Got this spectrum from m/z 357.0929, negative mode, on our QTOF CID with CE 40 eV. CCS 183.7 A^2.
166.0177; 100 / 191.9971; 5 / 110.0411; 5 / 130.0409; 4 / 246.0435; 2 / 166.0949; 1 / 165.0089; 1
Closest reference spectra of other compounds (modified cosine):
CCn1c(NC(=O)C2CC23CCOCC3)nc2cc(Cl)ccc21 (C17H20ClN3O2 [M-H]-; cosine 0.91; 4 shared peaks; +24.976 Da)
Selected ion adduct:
[M-H]-
Monoisotopic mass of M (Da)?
358.0997
State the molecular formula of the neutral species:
C18H16ClFN4O
Annotated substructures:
amide, aniline nitrogen, benzene ring, pyrrolidine, imidazole, aryl fluoride, aryl chloride
Q: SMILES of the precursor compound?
O=C(Nc1nc2c(Cl)cccc2[nH]1)C1CCN(c2ccccc2F)C1
